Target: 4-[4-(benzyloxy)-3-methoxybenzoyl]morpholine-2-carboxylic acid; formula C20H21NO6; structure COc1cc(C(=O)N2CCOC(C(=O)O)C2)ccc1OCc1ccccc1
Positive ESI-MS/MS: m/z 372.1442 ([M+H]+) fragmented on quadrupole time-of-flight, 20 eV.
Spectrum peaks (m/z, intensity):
Intense (above 30% of base peak) at m/z 241.0867 [C15H13O3+] 372.1454 [C20H22NO6+].
Moderate (5-30%) at m/z 91.0551 [C7H7+] 326.1389 [C19H20NO4+].
Faint (below 5%) at m/z 130.0506 [C5H8NO3+] 213.0908 [C14H13O2+].
